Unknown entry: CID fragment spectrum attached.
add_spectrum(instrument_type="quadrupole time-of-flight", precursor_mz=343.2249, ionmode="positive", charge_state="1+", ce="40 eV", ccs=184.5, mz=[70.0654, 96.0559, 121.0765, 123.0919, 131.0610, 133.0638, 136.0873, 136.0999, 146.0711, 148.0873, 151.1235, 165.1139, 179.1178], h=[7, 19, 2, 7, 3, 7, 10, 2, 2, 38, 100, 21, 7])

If [M+H]+ is correct, the neutral compound is 343.2249 - 1.0073 = 342.2176 Da.
Note: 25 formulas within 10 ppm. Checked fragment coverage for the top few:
C15H27FN6O2 -1.0 ppm, 95%
C18H26N6O +2.4 ppm, 96%
C16H31N4O2P -2.5 ppm, 95%
C18H26N6O was retained as the molecular formula: +2.4 ppm, RDBE 9, best fragment agreement.
Annotated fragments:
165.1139 C8H13N4+, loss of C10H14N2O
151.1235 C9H15N2+, loss of C9H12N4O
148.0873 C8H10N3+, loss of C10H17N3O
136.0873 C7H10N3+, loss of C11H17N3O
123.0919 C7H11N2+, loss of C11H16N4O
96.0559 C4H6N3+, loss of C14H21N3O
70.0654 C4H8N+, loss of C14H19N5O; pyrrolinium (proline/pyrrolidine immonium)
Here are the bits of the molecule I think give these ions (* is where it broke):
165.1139 *N1CCCC1c1ccc(N)nn1
151.1235 *Cc1c(CC)nn(C)c1CC
136.0873 *CCC(*)c1ccc(N)nn1
96.0559 *c1ccc(N)nn1
Answer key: 1-[2-(6-aminopyridazin-3-yl)pyrrolidin-1-yl]-2-(3,5-diethyl-1-methyl-1H-pyrazol-4-yl)ethan-1-one (C18H26N6O); SMILES CCc1nn(C)c(CC)c1CC(=O)N1CCCC1c1ccc(N)nn1
